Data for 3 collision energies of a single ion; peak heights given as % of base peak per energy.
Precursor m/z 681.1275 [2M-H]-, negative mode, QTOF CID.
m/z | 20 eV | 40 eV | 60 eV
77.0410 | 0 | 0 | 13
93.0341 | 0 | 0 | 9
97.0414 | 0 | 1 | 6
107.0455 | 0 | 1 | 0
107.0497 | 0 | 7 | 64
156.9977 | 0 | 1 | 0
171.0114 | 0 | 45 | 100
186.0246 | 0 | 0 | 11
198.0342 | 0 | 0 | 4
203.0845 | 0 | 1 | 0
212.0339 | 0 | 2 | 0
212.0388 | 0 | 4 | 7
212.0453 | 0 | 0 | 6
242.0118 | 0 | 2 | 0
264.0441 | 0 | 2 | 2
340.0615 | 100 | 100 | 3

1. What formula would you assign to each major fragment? 171.0114 C7H7O3S-; 107.0497 C7H7O-; 77.0410 C6H5-
2. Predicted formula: C13H15N3O6S
3. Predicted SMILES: COc1cc(C(=O)O)ccc1S(=O)(=O)NCCc1nc(C)no1
